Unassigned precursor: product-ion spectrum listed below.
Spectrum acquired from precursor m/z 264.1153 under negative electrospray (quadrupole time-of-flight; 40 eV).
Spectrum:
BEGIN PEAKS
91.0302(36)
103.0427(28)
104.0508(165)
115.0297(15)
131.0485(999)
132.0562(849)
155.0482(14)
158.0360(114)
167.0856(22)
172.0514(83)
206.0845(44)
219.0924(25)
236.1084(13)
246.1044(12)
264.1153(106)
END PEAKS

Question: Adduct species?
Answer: [M-H]-
Question: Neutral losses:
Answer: C7H8 (toluene) to 172.0514
Question: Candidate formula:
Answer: C16H15N3O
Question: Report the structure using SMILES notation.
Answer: O=C(CCc1ccccc1)Nc1cccc2cn[nH]c12
